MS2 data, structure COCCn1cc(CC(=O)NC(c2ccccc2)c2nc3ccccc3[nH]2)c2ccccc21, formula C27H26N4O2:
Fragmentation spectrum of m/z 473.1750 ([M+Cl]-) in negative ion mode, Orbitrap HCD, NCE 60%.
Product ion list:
mz: 117.0451; 206.0838; 222.1025
RelativeIntensity: 10; 12; 100
annotation: C7H5N2-; -; -
